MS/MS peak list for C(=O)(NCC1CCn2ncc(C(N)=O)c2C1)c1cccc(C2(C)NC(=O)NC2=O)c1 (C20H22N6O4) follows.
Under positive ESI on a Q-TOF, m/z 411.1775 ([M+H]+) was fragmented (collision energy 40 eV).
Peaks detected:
161.072,51[C9H9N2O+] 179.082,15 217.061,16[C11H9N2O3+] 264.112,6[C16H14N3O+] 305.139,8[C18H17N4O+] 322.129,11[C17H16N5O2+] 331.119,6[C19H15N4O2+] 333.134,7[C19H17N4O2+] 348.109,5[C18H14N5O3+] 361.117,20[C19H15N5O3+] 376.141,100[C20H18N5O3+] 394.151,89[C20H20N5O4+]
